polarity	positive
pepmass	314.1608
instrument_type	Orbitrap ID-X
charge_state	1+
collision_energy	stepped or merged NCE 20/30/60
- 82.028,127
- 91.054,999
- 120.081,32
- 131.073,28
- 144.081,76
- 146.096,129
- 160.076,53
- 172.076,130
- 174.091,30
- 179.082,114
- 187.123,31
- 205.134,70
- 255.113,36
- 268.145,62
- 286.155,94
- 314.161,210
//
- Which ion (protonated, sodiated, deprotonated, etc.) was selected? [M+H]+
- Formulas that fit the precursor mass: C16H27NOS2 (+0.4 ppm), C16H19N5O2 (-1.1 ppm), C13H28FNO2S2 (-3.3 ppm), C13H25F2NO3S (+3.8 ppm); 13 CHNOPSFCl formulas within 5 ppm
- Identify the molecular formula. C16H19N5O2
- Give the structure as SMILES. Cn1cc(C(=O)NCC2CC(=O)N(Cc3ccccc3)C2)nn1
